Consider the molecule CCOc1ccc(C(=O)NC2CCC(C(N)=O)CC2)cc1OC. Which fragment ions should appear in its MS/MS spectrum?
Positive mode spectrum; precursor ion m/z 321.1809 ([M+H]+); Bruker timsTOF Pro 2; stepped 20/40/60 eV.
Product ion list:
mz = 79.054; 81.070; 83.086; 93.034; 108.082; 110.037; 123.045; 125.060; 126.092; 151.040; 153.092; 179.071; 196.098; 276.160; 304.155; 321.181
relative abundance = 5; 27; 25; 24; 12; 21; 10; 31; 100; 41; 15; 72; 37; 44; 9; 66
Collision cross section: 186.6
